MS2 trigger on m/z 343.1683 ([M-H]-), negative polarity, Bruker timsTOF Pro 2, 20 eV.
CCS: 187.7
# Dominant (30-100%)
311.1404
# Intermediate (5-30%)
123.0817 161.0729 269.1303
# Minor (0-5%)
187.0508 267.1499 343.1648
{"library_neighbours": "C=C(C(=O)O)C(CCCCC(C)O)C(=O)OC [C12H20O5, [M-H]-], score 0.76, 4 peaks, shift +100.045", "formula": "C19H24N2O4", "precursor_ion": "C19H23N2O4-", "neutral_losses": "CH4O (methanol) to 311.1404", "smiles": "COC(=O)CC1(CC(=O)Nc2cccc3c2CN(C)C3=O)CCCC1"}
